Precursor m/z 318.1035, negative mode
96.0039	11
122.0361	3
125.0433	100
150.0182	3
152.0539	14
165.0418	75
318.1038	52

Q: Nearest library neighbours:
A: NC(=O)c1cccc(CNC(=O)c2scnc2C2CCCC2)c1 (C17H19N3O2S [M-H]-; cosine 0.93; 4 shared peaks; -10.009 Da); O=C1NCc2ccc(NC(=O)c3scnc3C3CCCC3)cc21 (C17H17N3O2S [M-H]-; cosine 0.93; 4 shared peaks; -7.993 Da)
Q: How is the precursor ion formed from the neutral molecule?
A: [M-H]-
Q: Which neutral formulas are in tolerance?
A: C14H17N5O2S (+1.5 ppm), C19H14FN3O (-4.1 ppm), C7H17F3N7O2P (-8.0 ppm); 54 CHNOPSFCl formulas within 10 ppm
Q: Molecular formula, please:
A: C14H17N5O2S
Q: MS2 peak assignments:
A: 165.0418 C6H5N4O2-; 152.0539 C8H10NS-; 96.0039 C5H4S-
Q: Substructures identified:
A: amide, pyrazole, thiazole
Q: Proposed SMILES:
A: Cn1cc(C(N)=O)c(NC(=O)c2scnc2C2CCCC2)n1
Q: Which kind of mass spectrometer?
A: Bruker timsTOF Pro 2
Q: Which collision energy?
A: 20/40/60 eV combined
Q: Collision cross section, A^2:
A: 180.3
